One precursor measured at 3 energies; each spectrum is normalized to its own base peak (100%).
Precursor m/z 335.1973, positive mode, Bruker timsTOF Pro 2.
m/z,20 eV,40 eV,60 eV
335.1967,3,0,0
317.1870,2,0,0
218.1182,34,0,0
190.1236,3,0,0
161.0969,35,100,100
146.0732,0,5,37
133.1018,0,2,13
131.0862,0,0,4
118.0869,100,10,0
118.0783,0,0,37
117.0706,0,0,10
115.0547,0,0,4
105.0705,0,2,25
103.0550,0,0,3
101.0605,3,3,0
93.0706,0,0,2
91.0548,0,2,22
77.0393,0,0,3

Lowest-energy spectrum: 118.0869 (C5H12NO2+) on top. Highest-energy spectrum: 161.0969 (C11H13O+) on top.
Identify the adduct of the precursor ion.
[M+H]+
What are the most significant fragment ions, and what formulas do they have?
218.1182 C13H16NO2+; 161.0969 C11H13O+; 146.0732 C10H10O+; 133.1018 C10H13+; 118.0869 C5H12NO2+; 118.0783 C9H10+
Formula:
C18H26N2O4
Tentative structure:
CC(C)(C)c1ccc(C(=O)NCC(=O)NCC2OCCCO2)cc1
What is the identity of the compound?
2-[(4-tert-butylphenyl)formamido]-N-[(1,3-dioxan-2-yl)methyl]acetamide
